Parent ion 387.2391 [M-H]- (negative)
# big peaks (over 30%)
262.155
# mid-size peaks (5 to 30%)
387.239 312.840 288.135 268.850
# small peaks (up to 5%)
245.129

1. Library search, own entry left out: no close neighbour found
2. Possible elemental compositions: C20H36O7 (+0.7 ppm), C18H36ClF3N2O (-1.2 ppm), C21H32N4O3 (-2.7 ppm), C14H32N10OS (-4.5 ppm); 19 CHNOPSFCl formulas within 5 ppm
3. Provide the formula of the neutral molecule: C21H32N4O3
4. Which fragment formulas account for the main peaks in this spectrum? 288.135 C15H18N3O3-, 262.155 C14H20N3O2-, 245.129 C14H17N2O2-
5. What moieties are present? amide, urea, benzene ring
6. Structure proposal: CC(C)(C)C(=O)Nc1ccc(C(=O)NCCNC(=O)NC2CCCCC2)cc1
7. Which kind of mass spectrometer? Orbitrap ID-X
8. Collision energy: 30% (normalized)
